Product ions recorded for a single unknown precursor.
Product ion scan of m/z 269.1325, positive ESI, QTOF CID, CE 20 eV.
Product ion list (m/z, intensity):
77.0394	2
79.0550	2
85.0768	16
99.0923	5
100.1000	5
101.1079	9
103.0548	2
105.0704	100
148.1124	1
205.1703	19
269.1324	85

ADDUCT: [M+H]+
FORMULA: C13H20N2O2S
SMILES: CC1CNCCN1S(=O)(=O)CCc1ccccc1
